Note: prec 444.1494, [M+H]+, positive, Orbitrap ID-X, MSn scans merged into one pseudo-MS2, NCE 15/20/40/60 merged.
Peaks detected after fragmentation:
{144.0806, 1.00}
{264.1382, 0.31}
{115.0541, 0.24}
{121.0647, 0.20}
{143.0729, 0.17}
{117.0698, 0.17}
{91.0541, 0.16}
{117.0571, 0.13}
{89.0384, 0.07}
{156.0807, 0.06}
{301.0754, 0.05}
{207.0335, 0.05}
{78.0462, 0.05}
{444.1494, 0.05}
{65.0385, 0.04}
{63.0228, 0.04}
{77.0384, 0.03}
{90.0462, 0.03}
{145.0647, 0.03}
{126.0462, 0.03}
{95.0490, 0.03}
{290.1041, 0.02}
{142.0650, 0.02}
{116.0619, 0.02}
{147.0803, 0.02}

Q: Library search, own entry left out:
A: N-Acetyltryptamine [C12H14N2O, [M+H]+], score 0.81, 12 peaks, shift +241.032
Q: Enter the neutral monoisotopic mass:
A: 443.1416
Q: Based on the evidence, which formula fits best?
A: C24H21N5O2S
Q: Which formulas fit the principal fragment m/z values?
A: 301.0754 C14H13N4O2S+; 144.0806 C10H10N+; 143.0729 C10H9N+; 121.0647 C8H9O+; 117.0571 C8H7N+; 115.0541 C9H7+; 91.0541 C7H7+; 89.0384 C7H5+
Q: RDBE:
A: 17
Q: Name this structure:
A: 3-[2-(1H-INDOL-3-YL)ETHYL]-2-[(3-METHOXYBENZYL)SULFANYL]-4(3H)-PTERIDINONE
Q: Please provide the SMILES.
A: n1ccnc2nc(SCc3cccc(OC)c3)n(CCc3c[nH]c4ccccc34)c(=O)c12
